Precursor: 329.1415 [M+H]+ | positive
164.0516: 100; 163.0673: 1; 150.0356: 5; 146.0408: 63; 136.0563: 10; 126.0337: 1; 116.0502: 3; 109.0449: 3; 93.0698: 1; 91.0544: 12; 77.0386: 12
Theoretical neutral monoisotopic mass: 328.1336. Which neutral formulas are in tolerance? C11H23Cl2FN6 (-0.9 ppm), C17H17FN4O2 (+2.0 ppm), C9H22ClFN8S (-5.6 ppm), C15H16F4N4 (+9.5 ppm); 51 CHNOPSFCl formulas within 10 ppm. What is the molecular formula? C17H17FN4O2. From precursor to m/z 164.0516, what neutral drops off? C8H11N3O. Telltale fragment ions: 109.0449 = fluorobenzyl; 91.0544 = benzyl/tropylium; 77.0386 = phenyl. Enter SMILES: C#CCCC1(CCNC(=O)CC2C(=O)Nc3c(F)cccc32)N=N1. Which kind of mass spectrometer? Bruker timsTOF Pro 2. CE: 40 eV. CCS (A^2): 173.3.
